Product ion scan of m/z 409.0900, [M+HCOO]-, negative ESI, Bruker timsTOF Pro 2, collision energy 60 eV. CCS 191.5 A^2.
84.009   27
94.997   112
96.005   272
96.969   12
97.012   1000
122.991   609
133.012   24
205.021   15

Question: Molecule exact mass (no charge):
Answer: 364.0915
Question: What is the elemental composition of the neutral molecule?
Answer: C17H20N2O3S2
Question: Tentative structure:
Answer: O=C(Cc1cccs1)NCC1CN(C(=O)Cc2cccs2)CCO1
